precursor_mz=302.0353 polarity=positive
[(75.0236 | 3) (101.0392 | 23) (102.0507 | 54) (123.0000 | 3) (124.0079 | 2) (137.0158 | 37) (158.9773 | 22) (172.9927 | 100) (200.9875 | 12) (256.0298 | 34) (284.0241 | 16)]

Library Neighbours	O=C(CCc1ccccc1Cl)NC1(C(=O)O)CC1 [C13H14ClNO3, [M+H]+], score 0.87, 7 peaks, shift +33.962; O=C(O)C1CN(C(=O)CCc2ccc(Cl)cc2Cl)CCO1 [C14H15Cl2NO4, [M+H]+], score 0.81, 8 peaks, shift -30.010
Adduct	[M+H]+
Formula	C13H13Cl2NO3
Precursor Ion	C13H14Cl2NO3+
Fragments	256.0298 C12H12Cl2NO+; 172.9927 C8H7Cl2+; 158.9773 C7H5Cl2+; 137.0158 C8H6Cl+; 101.0392 C8H5+
Neutral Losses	CH2O2 (formic acid (or H2O + CO)) to 256.0298
Rdbe	7
Groups	carboxylic acid, amide, benzene ring, aryl chloride
Smiles	O=C(CCc1cccc(Cl)c1Cl)NC1(C(=O)O)CC1
Name	1-[3-(2,3-dichlorophenyl)propanamido]cyclopropane-1-carboxylic acid
Instrument	Bruker timsTOF Pro 2
Collision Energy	20/40/60 eV combined
